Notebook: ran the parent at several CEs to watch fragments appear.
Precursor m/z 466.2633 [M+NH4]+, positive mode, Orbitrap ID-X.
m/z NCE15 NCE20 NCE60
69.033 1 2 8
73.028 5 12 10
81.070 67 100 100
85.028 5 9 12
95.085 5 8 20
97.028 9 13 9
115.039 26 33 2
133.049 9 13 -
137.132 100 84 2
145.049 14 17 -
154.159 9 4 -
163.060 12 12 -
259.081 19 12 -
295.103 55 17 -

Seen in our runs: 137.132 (C10H17+) tops the low-energy scan, 81.070 (C6H9+) tops the high-energy scan.
Question: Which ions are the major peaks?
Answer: 295.103 C11H19O9+; 259.081 C11H15O7+; 163.060 C6H11O5+; 145.049 C6H9O4+; 137.132 C10H17+; 133.049 C5H9O4+; 115.039 C5H7O3+; 97.028 C5H5O2+
Question: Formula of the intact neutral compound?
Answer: C21H36O10
Question: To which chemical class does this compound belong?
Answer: Fatty acyl glycosides
Question: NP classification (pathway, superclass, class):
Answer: Terpenoids / Monoterpenoids
Question: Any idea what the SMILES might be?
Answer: C=CC(C)(CCC=C(C)C)OC1OC(COC2OCC(O)C(O)C2O)C(O)C(O)C1O
Question: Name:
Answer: (R)-Linalyl beta-vicianoside
